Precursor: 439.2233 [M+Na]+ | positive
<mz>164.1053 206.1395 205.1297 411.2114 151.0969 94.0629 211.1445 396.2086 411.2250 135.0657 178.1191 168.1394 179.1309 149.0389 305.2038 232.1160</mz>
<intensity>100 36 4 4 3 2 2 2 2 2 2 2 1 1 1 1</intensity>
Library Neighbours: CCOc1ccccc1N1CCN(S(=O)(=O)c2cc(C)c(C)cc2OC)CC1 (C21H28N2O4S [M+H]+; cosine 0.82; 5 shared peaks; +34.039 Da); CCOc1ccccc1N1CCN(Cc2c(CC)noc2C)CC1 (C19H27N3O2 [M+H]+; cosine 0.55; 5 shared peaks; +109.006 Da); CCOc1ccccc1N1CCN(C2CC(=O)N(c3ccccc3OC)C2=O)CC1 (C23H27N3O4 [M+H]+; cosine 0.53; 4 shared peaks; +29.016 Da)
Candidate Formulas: C21H29FN6O2 (+1.1 ppm), C19H39F2O3PS (+3.7 ppm), C20H33FN2O6 (+4.4 ppm), C17H38Cl2N4O3 (+4.8 ppm), C18H30F6N4 (-8.1 ppm); 81 CHNOPSFCl formulas within 10 ppm
Formula: C21H29FN6O2
Precursor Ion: C21H29FN6NaO2+
Smiles: Cc1nnnn1C(Cc1ccc(F)cc1)C(=O)N1CCC(C(=O)N(C)C(C)C)CC1
Instrument: Bruker timsTOF Pro 2
Collision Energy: 40 eV
Ccs: 203.6
